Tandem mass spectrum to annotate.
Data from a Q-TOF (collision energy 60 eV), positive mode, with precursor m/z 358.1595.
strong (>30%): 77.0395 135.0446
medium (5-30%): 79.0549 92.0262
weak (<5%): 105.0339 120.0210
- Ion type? [M+H]+
- What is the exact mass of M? 357.1511
- What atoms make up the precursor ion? C19H24N3O2S+
- Product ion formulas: 135.0446 C8H7O2+; 105.0339 C7H5O+; 79.0549 C6H7+; 77.0395 C6H5+
- Deduce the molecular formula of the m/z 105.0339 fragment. C7H5O+
- Single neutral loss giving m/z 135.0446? C11H17N3S
- Which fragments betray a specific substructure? 135.0446 = methylenedioxybenzyl or methoxybenzoyl, 105.0339 = benzoyl, 77.0395 = phenyl
- What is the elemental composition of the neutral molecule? C19H23N3O2S
- RDBE: 10
- Functional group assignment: amide, methoxy, secondary amine, benzene ring, piperidine, thiazole
- Resolved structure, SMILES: COc1ccccc1C(=O)N(Cc1nccs1)C1CC12CCNCC2
